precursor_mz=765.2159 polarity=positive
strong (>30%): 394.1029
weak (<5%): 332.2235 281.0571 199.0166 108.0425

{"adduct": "[2M+Na]+", "neutral_mass": "371.1136", "formula": "C17H22ClNO6", "precursor_ion": "C34H44Cl2N2NaO12+", "groups": "carboxylic acid, amide, benzene ring, morpholine, aryl chloride", "smiles": "C(=O)(c1cc(Cl)c(OCCC)c(OCC)c1)N1CCOCC1C(=O)O", "instrument": "Bruker timsTOF Pro 2", "collision_energy": "20/40/60 eV combined", "ccs": "268.2"}
